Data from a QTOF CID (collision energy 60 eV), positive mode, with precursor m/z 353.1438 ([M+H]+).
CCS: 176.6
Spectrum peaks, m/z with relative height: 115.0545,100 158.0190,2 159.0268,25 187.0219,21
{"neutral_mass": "352.1358", "fragments": "187.0219 C11H7OS+, 159.0268 C10H7S+", "formula": "C19H20N4OS", "rdbe": "12", "groups": "amide, benzene ring, piperidine, thiophene", "smiles": "O=C(c1sccc1-c1ccccc1)N1CCC(Cn2ccnn2)CC1"}
